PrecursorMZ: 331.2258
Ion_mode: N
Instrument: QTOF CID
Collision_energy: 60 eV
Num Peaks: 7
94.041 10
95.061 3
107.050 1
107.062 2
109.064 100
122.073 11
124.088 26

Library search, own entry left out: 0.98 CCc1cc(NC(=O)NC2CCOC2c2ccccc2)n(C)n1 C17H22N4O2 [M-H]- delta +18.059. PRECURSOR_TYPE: [M-H]-. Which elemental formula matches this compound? C17H28N6O. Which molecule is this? 1-[1-(1-tert-butyl-3-methyl-1H-pyrazol-4-yl)ethyl]-3-(3-ethyl-1-methyl-1H-pyrazol-5-yl)urea. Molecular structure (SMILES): CCc1cc(NC(=O)NC(C)c2cn(C(C)(C)C)nc2C)n(C)n1.
